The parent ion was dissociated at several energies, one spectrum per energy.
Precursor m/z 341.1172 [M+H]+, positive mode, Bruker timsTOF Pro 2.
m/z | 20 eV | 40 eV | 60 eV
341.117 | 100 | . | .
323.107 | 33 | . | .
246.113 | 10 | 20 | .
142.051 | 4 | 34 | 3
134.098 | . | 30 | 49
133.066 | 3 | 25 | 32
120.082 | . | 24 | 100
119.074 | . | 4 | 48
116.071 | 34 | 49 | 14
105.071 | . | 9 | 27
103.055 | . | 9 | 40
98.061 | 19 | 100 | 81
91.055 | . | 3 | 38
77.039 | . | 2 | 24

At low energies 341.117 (C15H21N2O5S+) dominates the spectrum; 120.082 (C8H10N+) does so at high energies.
FRAGMENTS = 323.107 C15H19N2O4S+, 246.113 C14H16NO3+, 142.051 C6H8NO3+, 134.098 C9H12N+, 133.066 C9H9O+, 120.082 C8H10N+, 119.074 C8H9N+, 116.071 C5H10NO2+
FORMULA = C15H20N2O5S
SMILES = CNS(=O)(=O)c1ccc(CCC(=O)N2CCC(C(=O)O)C2)cc1
NAME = 1-{3-[4-(methylsulfamoyl)phenyl]propanoyl}pyrrolidine-3-carboxylic acid
